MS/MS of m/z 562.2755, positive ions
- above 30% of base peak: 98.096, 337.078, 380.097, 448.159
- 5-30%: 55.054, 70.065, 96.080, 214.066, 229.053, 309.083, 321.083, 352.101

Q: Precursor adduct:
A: [M+H]+
Q: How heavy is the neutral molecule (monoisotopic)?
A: 561.2675
Q: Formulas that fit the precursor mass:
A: C26H41F2N3O6S (-0.3 ppm), C27H34F3N7O3 (+1.2 ppm), C17H41ClF4N9O3P (-2.2 ppm), C35H33F2N5 (-3.9 ppm); 155 CHNOPSFCl formulas within 5 ppm
Q: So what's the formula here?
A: C27H34F3N7O3
Q: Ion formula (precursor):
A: C27H35F3N7O3+
Q: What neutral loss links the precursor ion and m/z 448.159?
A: C6H14N2
Q: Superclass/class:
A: Organoheterocyclic compounds / Pyrimidodiazepines
Q: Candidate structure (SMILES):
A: COc1cc(C(=O)NC2CCN(C)CC2)c(F)cc1Nc1ncc2c(n1)N(C1CCCC1)CC(F)(F)C(=O)N2C
Q: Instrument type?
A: Orbitrap ID-X
Q: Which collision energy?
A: NCE 60
